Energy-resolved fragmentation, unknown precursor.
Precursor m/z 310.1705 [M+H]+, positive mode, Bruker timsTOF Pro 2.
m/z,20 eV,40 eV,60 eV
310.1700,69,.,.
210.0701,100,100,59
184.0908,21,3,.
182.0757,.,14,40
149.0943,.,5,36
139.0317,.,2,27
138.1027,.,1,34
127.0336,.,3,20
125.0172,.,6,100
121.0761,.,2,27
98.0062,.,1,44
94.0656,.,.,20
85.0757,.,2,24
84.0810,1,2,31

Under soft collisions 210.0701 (C9H12N3OS+) leads; under hard collisions 125.0172 (C5H5N2S+) leads.
1. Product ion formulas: 210.0701 C9H12N3OS+; 184.0908 C8H14N3S+; 182.0757 C8H12N3S+; 139.0317 C6H7N2S+; 127.0336 C5H7N2S+; 125.0172 C5H5N2S+; 94.0656 C6H8N+; 85.0757 C4H9N2+
2. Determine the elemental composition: C14H23N5OS
3. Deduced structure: CN1CCN(c2ncc(C(=O)NC3CCCNC3)s2)CC1
